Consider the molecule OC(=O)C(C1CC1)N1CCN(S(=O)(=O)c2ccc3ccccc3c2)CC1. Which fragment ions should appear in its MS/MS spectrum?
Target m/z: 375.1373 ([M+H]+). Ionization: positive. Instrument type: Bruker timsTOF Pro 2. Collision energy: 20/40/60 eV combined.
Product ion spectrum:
85.0764=8.0%|86.0839=2.1%|96.0814=4.6%|98.0970=2.5%|127.0553=8.4%|137.1081=7.5%|139.1237=19.4%|277.1012=27.3%|289.1009=3.2%|329.1322=47.4%|375.1382=100.0%
